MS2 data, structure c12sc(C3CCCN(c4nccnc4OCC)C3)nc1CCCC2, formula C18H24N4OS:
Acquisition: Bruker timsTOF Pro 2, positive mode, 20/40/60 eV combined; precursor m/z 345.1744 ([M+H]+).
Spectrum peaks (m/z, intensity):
mz,intensity,formula
152.053,35,C8H10NS+
163.045,34,C9H9NS+
164.082,26,C8H10N3O+
177.061,29,C10H11NS+
178.081,158,C11H14S+
180.085,36,C10H14NS+
190.069,118,C11H12NS+
191.077,235,C11H13NS+
194.100,25,C11H16NS+
206.100,999,C12H16NS+
206.128,180,C11H16N3O+
345.176,742,C18H25N4OS+
